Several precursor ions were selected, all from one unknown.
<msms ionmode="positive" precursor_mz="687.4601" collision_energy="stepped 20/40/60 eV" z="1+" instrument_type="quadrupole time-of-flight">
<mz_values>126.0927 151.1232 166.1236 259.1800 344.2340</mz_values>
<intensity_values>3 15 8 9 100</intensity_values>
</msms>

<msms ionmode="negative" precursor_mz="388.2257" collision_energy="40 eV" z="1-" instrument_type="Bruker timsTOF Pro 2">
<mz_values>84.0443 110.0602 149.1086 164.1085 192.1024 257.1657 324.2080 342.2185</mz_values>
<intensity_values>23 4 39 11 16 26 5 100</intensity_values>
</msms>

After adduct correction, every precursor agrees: 343.2264 from 687.4601 as [2M+H]+; 343.2275 from 388.2257 as [M+HCOO]-.
Predicted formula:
C20H29N3O2
Major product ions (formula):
from the [M+HCOO]- precursor, 342.2185 C20H28N3O2-; 257.1657 C16H21N2O-; 192.1024 C11H14NO2-; 149.1086 C9H13N2-; 84.0443 C4H6NO-
Inferred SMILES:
Cc1c(NC(=O)C2CCC(NC(=O)C3CC3)CC2)cccc1N(C)C
Any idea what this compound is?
4-cyclopropaneamido-N-[3-(dimethylamino)-2-methylphenyl]cyclohexane-1-carboxamide
